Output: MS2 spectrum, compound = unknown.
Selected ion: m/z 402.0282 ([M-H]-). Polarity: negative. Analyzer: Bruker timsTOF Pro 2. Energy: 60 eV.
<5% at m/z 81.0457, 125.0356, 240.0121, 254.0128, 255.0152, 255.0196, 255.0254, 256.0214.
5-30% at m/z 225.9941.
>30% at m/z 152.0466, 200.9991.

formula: C16H13ClF3N3O2S
smiles: O=C1CCC(C(=O)Nc2ncc(Cc3cc(C(F)(F)F)ccc3Cl)s2)N1
name: N-(5-{[2-chloro-5-(trifluoromethyl)phenyl]methyl}-1,3-thiazol-2-yl)-5-oxopyrrolidine-2-carboxamide
